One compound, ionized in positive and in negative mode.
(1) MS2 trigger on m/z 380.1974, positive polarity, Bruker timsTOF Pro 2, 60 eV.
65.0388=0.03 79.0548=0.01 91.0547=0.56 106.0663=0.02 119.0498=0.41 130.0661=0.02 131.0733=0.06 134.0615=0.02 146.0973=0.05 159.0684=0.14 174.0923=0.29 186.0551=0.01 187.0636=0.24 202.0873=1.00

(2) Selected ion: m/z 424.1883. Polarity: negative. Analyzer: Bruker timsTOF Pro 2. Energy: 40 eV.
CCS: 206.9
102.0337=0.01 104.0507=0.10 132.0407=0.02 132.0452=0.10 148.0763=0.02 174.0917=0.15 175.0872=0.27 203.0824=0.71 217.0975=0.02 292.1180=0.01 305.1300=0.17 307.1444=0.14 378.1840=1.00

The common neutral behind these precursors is 379.1901 from 380.1974 as [M+H]+; 379.1901 from 424.1883 as [M+HCOO]-.
formula	C22H25N3O3
fragments	from the [M+HCOO]- precursor, 378.1840 C22H24N3O3-, 305.1300 C19H17N2O2-, 203.0824 C11H11N2O2-, 175.0872 C10H11N2O-, 174.0917 C11H12NO-
smiles	CCNC(=O)c1cccc(CNC(=O)c2ccc3c(c2)C(C)(C)C(=O)N3C)c1
